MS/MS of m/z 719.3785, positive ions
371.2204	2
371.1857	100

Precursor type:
[2M+Na]+
Formula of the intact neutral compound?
C21H24N4O
Instrument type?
Bruker timsTOF Pro 2
CE:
20 eV
Collision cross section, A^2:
277.6
